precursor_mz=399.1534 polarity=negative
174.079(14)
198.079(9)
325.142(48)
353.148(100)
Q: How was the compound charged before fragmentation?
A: [M+HCOO]-
Q: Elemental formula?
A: C16H18N8O2
Q: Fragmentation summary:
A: 353.148 C16H17N8O2-, 174.079 C8H8N5-
Q: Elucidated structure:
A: Cn1nnnc1-c1cccc(NC(=O)c2cn(CC3(C)COC3)nn2)c1
Q: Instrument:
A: Orbitrap ID-X
Q: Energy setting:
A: NCE 15%
